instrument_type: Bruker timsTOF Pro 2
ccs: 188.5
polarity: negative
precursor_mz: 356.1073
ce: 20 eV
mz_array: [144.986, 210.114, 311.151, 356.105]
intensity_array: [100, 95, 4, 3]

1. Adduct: [M-H]-
2. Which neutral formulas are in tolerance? C17H21ClFNO4 (+0.7 ppm), C14H18F2N5O2P (-5.7 ppm), C16H18F3N3OS (+6.5 ppm), C20H17F2NO3 (-8.6 ppm); 85 CHNOPSFCl formulas within 10 ppm
3. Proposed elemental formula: C17H21ClFNO4
4. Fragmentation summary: 210.114 C11H16NO3-; 144.986 C6H3ClFO-
5. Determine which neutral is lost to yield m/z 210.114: C6H4ClFO
6. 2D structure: O=C(O)CCC1CCCN(C(=O)CCOc2ccc(F)cc2Cl)C1
